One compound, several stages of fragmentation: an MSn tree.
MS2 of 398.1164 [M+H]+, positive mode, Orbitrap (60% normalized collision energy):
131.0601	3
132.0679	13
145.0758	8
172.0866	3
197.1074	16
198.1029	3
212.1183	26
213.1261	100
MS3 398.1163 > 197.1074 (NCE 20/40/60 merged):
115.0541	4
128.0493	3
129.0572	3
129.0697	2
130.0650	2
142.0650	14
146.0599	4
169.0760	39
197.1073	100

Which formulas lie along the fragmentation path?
C20H20N3O4S+ -(C7H7NO4S)-> C13H13N2+
formula	C20H19N3O4S
smiles	O=S(=O)(Nc1ccccc1-c1cn2c(n1)CCCC2)c1ccc2c(c1)OCO2
